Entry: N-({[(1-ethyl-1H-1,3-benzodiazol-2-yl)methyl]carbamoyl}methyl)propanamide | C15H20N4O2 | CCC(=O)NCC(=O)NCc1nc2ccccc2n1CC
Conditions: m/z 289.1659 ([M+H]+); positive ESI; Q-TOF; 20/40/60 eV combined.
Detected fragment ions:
91.055=4,92.051=3,104.050=3,117.058=2,118.064=8,119.062=4 "C7H7N2+",131.061=12 "C8H7N2+",132.068=3 "C8H8N2+",159.093=100 "C10H11N2+",176.119=26 "C10H14N3+",233.141=16 "C12H17N4O+",271.156=4 "C15H19N4O+",289.166=71 "C15H21N4O2+"
CCS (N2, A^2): 163.7
